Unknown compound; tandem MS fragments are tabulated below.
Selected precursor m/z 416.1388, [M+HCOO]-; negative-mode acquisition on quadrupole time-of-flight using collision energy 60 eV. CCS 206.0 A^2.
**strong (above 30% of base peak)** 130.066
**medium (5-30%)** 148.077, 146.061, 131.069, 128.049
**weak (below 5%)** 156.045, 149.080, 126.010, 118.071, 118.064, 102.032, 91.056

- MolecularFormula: C20H22ClN3O2
- Proposed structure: O=C(NC1CCN(c2cccc(Cl)c2)C1)NC1c2ccccc2CC1O
